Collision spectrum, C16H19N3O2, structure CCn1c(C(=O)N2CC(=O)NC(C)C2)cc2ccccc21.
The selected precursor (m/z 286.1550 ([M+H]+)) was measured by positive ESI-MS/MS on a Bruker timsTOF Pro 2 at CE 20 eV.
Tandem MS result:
{{113.071, 52.7}; {141.066, 9.1}; {172.076, 100.0}; {229.098, 2.7}; {258.160, 3.8}; {286.156, 40.3}}
Ion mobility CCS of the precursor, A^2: 166.8
